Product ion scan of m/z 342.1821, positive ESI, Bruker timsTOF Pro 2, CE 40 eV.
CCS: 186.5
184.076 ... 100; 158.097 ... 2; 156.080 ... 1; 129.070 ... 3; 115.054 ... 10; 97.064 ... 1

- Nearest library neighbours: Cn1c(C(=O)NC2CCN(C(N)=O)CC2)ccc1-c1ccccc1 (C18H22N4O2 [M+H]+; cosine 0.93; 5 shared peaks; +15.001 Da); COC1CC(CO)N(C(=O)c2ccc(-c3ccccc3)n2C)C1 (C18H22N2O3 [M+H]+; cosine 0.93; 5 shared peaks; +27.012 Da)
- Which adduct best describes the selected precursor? [M+H]+
- Anyone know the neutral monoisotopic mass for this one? 341.1739
- Formulas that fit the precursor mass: C14H26F3N3OS (-0.1 ppm), C19H23N3O3 (+2.6 ppm), C11H27N5O5S (+4.5 ppm), C11H28ClN7OS (-4.8 ppm), C17H22F3N3O (+9.8 ppm); 41 CHNOPSFCl formulas within 10 ppm
- Formula: C19H23N3O3
- Can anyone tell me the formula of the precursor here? C19H24N3O3+
- Can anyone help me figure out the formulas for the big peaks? 184.076 C12H10NO+
- How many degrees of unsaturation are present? 10
- Give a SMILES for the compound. Cn1c(C(=O)NCC2(C(N)=O)CCOCC2)ccc1-c1ccccc1
